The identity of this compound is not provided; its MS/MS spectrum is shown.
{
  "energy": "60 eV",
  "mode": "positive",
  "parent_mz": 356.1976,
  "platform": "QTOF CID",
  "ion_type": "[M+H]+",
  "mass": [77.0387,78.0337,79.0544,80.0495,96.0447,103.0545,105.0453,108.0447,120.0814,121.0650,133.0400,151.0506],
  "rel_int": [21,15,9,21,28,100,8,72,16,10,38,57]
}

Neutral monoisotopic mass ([M+H]+): 356.1976 - 1.0073 = 355.1903 Da
How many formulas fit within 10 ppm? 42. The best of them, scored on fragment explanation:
C13H25N9OS +0.1 ppm, 100%
C17H26FN3O4 -1.2 ppm, 100%
C20H25N3O3 +2.1 ppm, 100%
C15H26ClN7O +4.5 ppm, 100%
C14H26N7O2P +5.0 ppm, 100%
Tied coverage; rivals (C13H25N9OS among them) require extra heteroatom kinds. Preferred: C20H25N3O3, +2.1 ppm, RDBE 10.
Taking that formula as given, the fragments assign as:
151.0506 C7H7N2O2+, loss of C13H19NO
133.0400 C7H5N2O+, loss of C13H21NO2
108.0447 C6H6NO+, loss of C14H20N2O2
103.0545 C8H7+, loss of C12H19N3O3
96.0447 C5H6NO+, loss of C15H20N2O2
Proposed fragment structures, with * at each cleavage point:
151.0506 *Oc1ccc(CNC(*)=O)cn1
133.0400 *C(=O)NCc1ccc(*)nc1
108.0447 *Cc1ccc(O*)nc1
103.0545 *CC(*)c1ccccc1
Assigned: 3-{[6-(cyclopentyloxy)pyridin-3-yl]methyl}-1-(2-hydroxy-1-phenylethyl)urea / C20H25N3O3 / O=C(NCc1ccc(OC2CCCC2)nc1)NC(CO)c1ccccc1
